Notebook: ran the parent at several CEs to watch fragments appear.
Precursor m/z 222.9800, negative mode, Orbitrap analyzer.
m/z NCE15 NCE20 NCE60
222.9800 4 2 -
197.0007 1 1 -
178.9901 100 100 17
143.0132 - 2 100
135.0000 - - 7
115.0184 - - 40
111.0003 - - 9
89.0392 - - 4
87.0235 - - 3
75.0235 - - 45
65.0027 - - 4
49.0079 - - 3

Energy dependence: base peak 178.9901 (C9H4ClO2-) at low CE -> 143.0132 (C9H3O2-) at high CE.
Which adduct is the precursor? [M-H]-
Identify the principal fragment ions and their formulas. 178.9901 C9H4ClO2-, 143.0132 C9H3O2-, 115.0184 C8H3O-
What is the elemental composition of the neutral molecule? C10H5ClO4
Structure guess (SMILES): O=C(O)c1cc(=O)c2cc(Cl)ccc2o1
